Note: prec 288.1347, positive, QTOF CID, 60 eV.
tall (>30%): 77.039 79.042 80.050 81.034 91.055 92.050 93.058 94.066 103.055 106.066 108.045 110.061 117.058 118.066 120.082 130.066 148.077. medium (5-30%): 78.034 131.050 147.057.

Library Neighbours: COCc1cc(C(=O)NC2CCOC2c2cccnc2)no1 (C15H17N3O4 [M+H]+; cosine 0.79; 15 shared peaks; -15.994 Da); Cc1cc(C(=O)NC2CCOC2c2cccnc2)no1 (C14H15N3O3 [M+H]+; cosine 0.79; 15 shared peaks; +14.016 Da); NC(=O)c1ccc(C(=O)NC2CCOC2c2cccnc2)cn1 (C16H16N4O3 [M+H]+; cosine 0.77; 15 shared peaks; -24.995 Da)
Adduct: [M+H]+
Formula: C15H17N3O3
Fragments: 118.066 C8H8N+, 108.045 C6H6NO+, 94.066 C6H8N+, 93.058 C6H7N+, 80.050 C5H6N+
Smiles: O=C(NCc1ccoc1)NC1CCOC1c1cccnc1
Name: 3-[(furan-3-yl)methyl]-1-[(2R,3S)-2-(pyridin-3-yl)oxolan-3-yl]urea
